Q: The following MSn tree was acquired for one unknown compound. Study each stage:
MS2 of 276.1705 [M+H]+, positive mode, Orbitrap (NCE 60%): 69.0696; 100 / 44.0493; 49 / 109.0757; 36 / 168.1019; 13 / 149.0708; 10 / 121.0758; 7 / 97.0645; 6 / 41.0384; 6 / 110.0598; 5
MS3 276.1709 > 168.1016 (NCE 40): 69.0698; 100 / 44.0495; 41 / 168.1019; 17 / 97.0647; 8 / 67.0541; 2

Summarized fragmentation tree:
C15H22N3O2+ -(C6H8N2)-> C9H14NO2+
Formula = C15H21N3O2
Smiles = Cc1ccnc(NC(=O)CN(C)C(=O)C2CCCC2)c1
